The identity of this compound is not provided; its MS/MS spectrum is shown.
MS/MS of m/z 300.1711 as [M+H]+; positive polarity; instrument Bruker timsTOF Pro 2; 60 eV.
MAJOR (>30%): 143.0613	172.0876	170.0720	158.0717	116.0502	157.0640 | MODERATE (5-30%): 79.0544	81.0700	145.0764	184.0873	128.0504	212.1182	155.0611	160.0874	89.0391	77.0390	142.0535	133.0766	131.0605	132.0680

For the [M+H]+ case the neutral comes to 300.1711 - 1.0073 = 299.1638 Da.
Candidates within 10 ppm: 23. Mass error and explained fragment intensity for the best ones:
C8H23FN7O2P +1.1 ppm, 70%
C17H21N3O2 +1.5 ppm, 100%
C10H18FN9O +6.6 ppm, 50%
Result: C17H21N3O2 explains the most MS/MS signal at +1.5 ppm, RDBE 9.
Breaking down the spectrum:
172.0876 C10H10N3+, loss of C7H12O2
170.0720 C10H8N3+, loss of C7H14O2
158.0717 C9H8N3+, loss of C8H14O2
145.0764 C9H9N2+, loss of C8H13NO2
143.0613 C9H7N2+, loss of C8H15NO2
81.0700 C6H9+, loss of C11H13N3O2
79.0544 C6H7+, loss of C11H15N3O2
Parts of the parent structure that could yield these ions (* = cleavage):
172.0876 *CN(*)c1ncnc2cccc(C)c12
170.0720 *CN(*)c1ncnc2cccc(C)c12
158.0717 *N(*)c1ncnc2cccc(C)c12
145.0764 *c1ncnc2cccc(C)c12
Verdict: C1CCCC(CC(=O)OC)N1c1ncnc2cccc(C)c12 (formula C17H21N3O2).
